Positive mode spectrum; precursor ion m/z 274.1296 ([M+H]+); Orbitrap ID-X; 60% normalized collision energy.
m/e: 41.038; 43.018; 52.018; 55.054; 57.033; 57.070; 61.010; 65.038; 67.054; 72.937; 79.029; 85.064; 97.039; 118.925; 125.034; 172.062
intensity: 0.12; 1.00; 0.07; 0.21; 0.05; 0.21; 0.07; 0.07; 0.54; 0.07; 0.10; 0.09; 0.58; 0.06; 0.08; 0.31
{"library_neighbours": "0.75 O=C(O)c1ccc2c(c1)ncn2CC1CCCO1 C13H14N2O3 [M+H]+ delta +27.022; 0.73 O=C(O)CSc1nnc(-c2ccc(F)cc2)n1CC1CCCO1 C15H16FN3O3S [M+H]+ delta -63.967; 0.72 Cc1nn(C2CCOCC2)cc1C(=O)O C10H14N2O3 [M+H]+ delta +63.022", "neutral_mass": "273.1226", "formula": "C13H15N5O2", "fragments": "172.062 C8H6N5+; 67.054 C5H7+; 57.070 C4H9+; 55.054 C4H7+; 43.018 C2H3O+", "diagnostic_ions": "57.070 = butyl cation", "smiles": "O=C(Nc1cnn(CC2CCCO2)c1)c1cnccn1"}
